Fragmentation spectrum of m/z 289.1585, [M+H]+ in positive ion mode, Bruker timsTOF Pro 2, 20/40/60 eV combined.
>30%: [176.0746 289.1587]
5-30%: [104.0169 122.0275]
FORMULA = C13H24N2O3S
FRAGMENTS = 176.0746 C7H14NO2S+, 122.0275 C3H8NO2S+, 104.0169 C3H6NOS+
SMILES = CC1CCS(=O)(=O)CCN1CC(=O)NCC1CCC1
